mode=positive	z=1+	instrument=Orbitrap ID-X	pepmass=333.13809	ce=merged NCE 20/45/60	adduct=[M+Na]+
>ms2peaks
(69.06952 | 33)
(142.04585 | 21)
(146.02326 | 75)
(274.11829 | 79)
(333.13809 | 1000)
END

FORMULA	C16H20F2N2O2
